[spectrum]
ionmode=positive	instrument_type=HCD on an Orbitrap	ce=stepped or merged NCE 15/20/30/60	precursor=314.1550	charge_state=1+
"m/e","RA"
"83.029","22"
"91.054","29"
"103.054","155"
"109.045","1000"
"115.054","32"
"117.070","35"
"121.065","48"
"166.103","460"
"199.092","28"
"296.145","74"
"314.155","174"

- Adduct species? [M+H]+
- Molecular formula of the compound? C19H20FNO2
- Assigned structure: O=C(C(CO)c1ccccc1)N(Cc1ccccc1F)C1CC1
